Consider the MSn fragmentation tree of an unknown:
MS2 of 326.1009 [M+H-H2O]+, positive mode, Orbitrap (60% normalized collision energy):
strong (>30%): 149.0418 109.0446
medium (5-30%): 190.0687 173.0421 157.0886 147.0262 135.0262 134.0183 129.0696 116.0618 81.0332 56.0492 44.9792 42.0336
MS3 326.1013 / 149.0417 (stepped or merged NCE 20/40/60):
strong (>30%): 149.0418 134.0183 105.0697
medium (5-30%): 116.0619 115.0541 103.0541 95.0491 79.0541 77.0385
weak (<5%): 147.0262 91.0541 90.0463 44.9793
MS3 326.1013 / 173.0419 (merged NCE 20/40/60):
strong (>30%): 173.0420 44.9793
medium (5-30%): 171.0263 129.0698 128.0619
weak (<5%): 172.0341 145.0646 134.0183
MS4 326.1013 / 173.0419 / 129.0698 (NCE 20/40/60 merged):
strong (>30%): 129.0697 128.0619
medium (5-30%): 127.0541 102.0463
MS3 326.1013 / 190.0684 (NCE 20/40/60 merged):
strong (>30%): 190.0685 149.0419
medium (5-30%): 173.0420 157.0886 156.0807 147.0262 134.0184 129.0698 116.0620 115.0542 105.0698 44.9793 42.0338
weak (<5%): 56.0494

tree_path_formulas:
C19H17FNOS+, minus C10H8FNO gives C9H9S+
C19H17FNOS+, minus C8H8FNO gives C11H9S+, minus CS gives C10H9+
C19H17FNOS+, minus C8H5FO gives C11H12NS+
Q: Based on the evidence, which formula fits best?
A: C19H18FNO2S
Q: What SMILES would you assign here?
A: CC(O)(CNC(=O)Cc1ccc(F)cc1)c1cc2ccccc2s1
